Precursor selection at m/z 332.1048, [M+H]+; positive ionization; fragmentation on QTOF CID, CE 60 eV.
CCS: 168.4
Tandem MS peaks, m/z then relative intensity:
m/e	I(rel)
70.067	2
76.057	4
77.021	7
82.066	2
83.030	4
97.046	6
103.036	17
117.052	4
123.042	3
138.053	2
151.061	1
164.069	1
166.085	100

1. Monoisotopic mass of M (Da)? 331.0966
2. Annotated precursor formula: C14H17F3N3OS+
3. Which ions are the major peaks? 166.085 C7H11F3N+, 123.042 C5H6F3+, 117.052 C6H7F2+, 103.036 C5H5F2+, 77.021 C3H3F2+
4. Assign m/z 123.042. C5H6F3+
5. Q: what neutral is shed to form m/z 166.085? C7H6N2OS
6. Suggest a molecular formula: C14H16F3N3OS
7. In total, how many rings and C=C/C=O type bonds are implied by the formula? 7
8. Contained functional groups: amide, tertiary amine, nitrile, piperidine, thiophene, trifluoromethyl
9. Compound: N-(3-cyanothiophen-2-yl)-3-[3-(trifluoromethyl)piperidin-1-yl]propanamide
10. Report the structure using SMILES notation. O=C(CCN1CCCC(C(F)(F)F)C1)Nc1sccc1C#N
